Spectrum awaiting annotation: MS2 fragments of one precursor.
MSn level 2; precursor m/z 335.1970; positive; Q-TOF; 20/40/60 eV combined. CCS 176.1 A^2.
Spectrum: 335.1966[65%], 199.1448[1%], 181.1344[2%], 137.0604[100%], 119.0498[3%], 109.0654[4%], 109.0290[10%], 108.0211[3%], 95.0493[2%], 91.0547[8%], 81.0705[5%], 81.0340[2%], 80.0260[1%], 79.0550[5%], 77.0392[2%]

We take [M+H]+, so the intact neutral weighs 335.1970 - 1.0073 = 334.1897 Da.
27 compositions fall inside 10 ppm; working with C18H26N2O4 (+1.4 ppm; RDBE 7).
MS2 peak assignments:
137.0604 C8H9O2+, loss of C10H18N2O2
109.0654 C7H9O+, loss of C11H18N2O3
109.0290 C6H5O2+, loss of C12H22N2O2
91.0547 C7H7+, loss of C11H20N2O4
81.0705 C6H9+, loss of C12H18N2O4
79.0550 C6H7+, loss of C12H20N2O4
Explained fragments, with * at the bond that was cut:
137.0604 *C(=O)c1ccoc1CCC
109.0654 *c1ccoc1CCC
109.0290 *Cc1occc1C(*)=O
Which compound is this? (2R,3S)-2-[1-(2-propylfuran-3-carbonyl)piperidin-4-yl]oxolane-3-carboxamide, C18H26N2O4, SMILES C1(C2CCN(C(=O)c3ccoc3CCC)CC2)OCCC1C(N)=O.
